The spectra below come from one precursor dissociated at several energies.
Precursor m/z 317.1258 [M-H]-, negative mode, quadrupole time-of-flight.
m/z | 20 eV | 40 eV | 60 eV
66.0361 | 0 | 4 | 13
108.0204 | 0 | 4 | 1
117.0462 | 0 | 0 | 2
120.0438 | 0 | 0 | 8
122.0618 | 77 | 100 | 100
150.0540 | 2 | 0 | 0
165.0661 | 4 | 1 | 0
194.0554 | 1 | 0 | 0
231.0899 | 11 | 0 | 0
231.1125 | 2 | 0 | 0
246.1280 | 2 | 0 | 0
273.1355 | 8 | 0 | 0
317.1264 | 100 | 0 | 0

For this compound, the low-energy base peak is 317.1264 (C15H17N4O4-) and the high-energy base peak is 122.0618 (C7H8NO-).
- Top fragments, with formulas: 231.0899 C11H11N4O2-; 122.0618 C7H8NO-; 66.0361 C4H4N-
- Suggest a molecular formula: C15H18N4O4
- 2D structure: CC(C)(C(=O)O)n1ccc(NC(=O)c2noc3c2CCCC3)n1
